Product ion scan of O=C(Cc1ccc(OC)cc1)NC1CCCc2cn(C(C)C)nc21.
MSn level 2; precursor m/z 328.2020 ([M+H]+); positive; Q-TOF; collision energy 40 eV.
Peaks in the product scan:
94.0658:5.0 C6H8N+
121.0767:100.0 C7H9N2+
163.1239:56.9 C10H15N2+
CCS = 182.8
